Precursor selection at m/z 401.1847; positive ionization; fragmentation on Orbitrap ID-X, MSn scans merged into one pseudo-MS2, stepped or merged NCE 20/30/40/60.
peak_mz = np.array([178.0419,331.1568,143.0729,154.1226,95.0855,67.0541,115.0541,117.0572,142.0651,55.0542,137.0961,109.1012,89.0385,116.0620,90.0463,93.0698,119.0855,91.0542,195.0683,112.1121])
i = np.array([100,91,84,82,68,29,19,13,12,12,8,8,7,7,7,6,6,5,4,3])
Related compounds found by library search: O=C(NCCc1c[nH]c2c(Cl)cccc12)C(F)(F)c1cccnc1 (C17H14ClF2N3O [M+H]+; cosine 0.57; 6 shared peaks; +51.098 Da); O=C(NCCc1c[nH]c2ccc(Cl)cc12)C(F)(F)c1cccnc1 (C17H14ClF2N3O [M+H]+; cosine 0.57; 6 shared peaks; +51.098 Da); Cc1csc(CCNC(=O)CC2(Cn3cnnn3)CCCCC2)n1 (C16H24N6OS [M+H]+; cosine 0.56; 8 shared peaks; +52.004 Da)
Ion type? [M+H]+
Empirical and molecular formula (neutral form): C20H25ClN6O
Which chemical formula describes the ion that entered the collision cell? C20H26ClN6O+
Substructures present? amide; benzene ring; indole; aryl chloride
Elucidated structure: O=C(CC1(Cn2cnnn2)CCCCC1)NCCc1c[nH]c2ccc(Cl)cc12
